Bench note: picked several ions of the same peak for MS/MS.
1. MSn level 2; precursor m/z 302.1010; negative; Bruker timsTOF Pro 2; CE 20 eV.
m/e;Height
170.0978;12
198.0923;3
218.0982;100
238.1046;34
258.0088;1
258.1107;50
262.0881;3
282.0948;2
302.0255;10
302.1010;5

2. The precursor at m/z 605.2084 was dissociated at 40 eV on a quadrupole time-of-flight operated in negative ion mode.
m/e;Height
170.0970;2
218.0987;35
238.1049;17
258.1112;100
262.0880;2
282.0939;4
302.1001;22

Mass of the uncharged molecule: 303.1083 from 302.1010 as [M-H]-; 303.1078 from 605.2084 as [2M-H]-.
formula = C14H16F3NO3
fragments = from the [M-H]- precursor, 258.1107 C13H15F3NO-; 238.1046 C13H14F2NO-; 218.0982 C13H13FNO-; 170.0978 C12H12N-
smiles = CC(C)(CC(F)(F)F)C(=O)Nc1cccc(CC(=O)O)c1
